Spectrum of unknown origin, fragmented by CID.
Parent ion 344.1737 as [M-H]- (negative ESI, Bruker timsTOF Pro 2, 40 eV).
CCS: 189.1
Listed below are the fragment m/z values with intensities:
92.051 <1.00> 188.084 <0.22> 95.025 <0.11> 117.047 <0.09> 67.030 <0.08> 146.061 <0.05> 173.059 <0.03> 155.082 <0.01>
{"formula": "C17H23N5O3", "groups": "amide; lactam; benzene ring", "smiles": "CC1NC(C(=O)NCC(=O)NC(C)(C)C)=NN(c2ccccc2)C1=O", "name": "N-tert-butyl-2-[(5-methyl-6-oxo-1-phenyl-1,4,5,6-tetrahydro-1,2,4-triazin-3-yl)formamido]acetamide"}
